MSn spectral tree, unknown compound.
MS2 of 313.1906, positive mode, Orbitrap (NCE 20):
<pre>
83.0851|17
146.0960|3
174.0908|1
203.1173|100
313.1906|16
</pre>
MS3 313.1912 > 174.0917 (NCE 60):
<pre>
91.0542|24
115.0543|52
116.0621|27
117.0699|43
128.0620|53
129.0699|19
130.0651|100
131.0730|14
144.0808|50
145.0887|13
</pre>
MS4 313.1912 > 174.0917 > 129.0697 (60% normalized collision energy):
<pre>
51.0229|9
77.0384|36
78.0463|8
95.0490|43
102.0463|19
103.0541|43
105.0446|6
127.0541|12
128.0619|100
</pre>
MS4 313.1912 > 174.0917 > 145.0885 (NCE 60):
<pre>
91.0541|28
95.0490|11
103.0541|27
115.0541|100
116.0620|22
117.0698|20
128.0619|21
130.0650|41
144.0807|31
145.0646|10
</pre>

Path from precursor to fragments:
C19H25N2O2+ -(C8H13NO)-> C11H12NO+ -(CH3NO)-> C10H9+
C19H25N2O2+ -(C8H13NO)-> C11H12NO+ -(CHO)-> C10H11N+
ADDUCT: [M+H]+
FORMULA: C19H24N2O2
SMILES: O=C(C1CCCCC1)N1CC(=O)N2CCc3ccccc3C2C1
NAME: Praziquantel
